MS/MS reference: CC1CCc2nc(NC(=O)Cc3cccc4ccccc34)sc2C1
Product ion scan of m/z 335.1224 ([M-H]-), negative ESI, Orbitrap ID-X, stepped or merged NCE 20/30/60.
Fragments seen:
335.1221; 1.00 C20H19N2OS- / 141.0702; 0.93 C11H9- / 167.0640; 0.89 C8H11N2S- / 167.0496; 0.12 C12H7O-
